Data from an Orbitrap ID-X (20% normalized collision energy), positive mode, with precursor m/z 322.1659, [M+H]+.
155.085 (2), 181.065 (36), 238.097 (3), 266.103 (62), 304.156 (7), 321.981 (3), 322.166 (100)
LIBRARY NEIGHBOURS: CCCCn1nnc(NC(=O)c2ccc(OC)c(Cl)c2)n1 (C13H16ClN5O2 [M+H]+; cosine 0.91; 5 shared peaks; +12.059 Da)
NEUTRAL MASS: 321.1590
CANDIDATE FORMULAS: C10H23N7O3S (+1.0 ppm), C18H19N5O (-1.0 ppm), C10H21ClFN9 (-1.9 ppm), C13H19F4N5 (+3.0 ppm), C15H20FN5O2 (-4.6 ppm); 12 CHNOPSFCl formulas within 5 ppm
FORMULA: C18H19N5O
SMILES: CCCCn1nnc(NC(=O)c2ccc(-c3ccccc3)cc2)n1
